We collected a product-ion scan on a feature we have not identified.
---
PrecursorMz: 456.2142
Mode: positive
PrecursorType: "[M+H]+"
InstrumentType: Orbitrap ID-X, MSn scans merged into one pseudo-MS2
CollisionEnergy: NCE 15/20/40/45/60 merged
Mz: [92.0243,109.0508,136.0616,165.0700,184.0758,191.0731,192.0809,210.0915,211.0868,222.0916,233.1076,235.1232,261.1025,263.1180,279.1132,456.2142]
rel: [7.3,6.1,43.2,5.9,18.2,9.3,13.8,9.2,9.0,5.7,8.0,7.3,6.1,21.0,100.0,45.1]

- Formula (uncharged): C25H25N7O2
- Assigned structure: n1(C(C)C)c(C(C)Nc2ncnc(N)c2C#N)cc2cccc(-c3ccc(=O)n(C)c3)c2c1=O
